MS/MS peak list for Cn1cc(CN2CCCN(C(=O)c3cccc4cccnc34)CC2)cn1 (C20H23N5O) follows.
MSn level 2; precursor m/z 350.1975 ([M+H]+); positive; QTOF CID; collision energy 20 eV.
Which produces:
mz 95.061 abund 71 C5H7N2+
mz 156.045 abund 3 C10H6NO+
mz 199.087 abund 2 C12H11N2O+
mz 254.130 abund 37 C15H16N3O+
mz 268.145 abund 7 C16H18N3O+
mz 350.198 abund 100 C20H24N5O+
CCS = 179.6
